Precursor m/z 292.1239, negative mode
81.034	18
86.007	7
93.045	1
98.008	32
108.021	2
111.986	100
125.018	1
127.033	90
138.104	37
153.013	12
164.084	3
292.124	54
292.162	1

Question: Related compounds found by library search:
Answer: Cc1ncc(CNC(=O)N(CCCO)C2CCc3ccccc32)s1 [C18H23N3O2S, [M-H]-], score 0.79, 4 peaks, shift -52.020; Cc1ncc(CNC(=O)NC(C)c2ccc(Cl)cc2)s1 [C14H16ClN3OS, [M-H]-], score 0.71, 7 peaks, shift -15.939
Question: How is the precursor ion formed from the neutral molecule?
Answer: [M-H]-
Question: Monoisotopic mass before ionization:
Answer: 293.1310
Question: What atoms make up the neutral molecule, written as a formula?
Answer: C13H19N5OS
Question: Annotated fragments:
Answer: 138.104 C7H12N3-; 127.033 C5H7N2S-; 98.008 C4H4NS-
Question: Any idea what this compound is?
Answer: 1-(1-tert-butyl-1H-pyrazol-4-yl)-3-[(2-methyl-1,3-thiazol-5-yl)methyl]urea
Question: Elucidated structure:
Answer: Cc1ncc(CNC(=O)Nc2cnn(C(C)(C)C)c2)s1
Question: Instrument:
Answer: Bruker timsTOF Pro 2
Question: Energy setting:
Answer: 20 eV
Question: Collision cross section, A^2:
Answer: 177.7
